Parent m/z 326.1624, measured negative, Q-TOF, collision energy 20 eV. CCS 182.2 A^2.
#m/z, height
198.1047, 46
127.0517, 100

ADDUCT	[M-H]-
CANDIDATE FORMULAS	C17H21N5O2 (+0.5 ppm), C17H29NOS2 (+1.9 ppm), C11H27Cl2N7 (-2.5 ppm), C13H27ClFN3O3 (-8.6 ppm), C14H25N5O2S (-9.8 ppm); 28 CHNOPSFCl formulas within 10 ppm
FORMULA	C17H21N5O2
FRAGMENTS	198.1047 C12H12N3-; 127.0517 C5H7N2O2-
SMILES	CCNC(=O)CNC(=O)Nc1c2c(nn1-c1ccccc1)CCC2
